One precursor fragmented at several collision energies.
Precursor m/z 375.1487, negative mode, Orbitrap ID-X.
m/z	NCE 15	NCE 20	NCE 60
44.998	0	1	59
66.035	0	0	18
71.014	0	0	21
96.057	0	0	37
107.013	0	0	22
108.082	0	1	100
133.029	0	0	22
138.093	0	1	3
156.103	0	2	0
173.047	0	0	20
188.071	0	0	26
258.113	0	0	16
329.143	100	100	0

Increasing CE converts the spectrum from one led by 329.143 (C14H19F2N4O3-) to one led by 108.082 (C7H10N-).
{"adduct": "[M+HCOO]-", "fragments": "329.143 C14H19F2N4O3-, 108.082 C7H10N-, 96.057 C4H6N3-, 71.014 C3H3O2-, 66.035 C4H4N-", "formula": "C14H20F2N4O3", "smiles": "Cn1ncc(NC(=O)N2CCOC(C3CCCO3)C2)c1C(F)F"}
